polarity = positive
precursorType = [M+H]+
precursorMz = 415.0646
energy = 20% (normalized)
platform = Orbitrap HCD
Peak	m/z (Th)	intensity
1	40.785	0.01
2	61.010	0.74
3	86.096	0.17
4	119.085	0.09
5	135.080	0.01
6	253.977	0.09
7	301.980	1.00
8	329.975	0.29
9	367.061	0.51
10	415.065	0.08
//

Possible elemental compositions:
C18H20Cl2N2O3S (+0.4 ppm), C11H17Cl2FN8O2S (+4.1 ppm), C13H14N6O8S (-5.0 ppm); 145 CHNOPSFCl formulas within 5 ppm
Which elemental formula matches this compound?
C18H20Cl2N2O3S
Exercise: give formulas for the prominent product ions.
367.061 C17H17Cl2N2O3+, 301.980 C12H10Cl2NO2S+, 61.010 C2H5S+
Which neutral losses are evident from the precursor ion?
CH4S (methanethiol) to 367.061
Q: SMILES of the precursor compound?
CSCCC(C(=O)N1CCCCC1)N1C(=O)c2cc(Cl)c(Cl)cc2C1=O
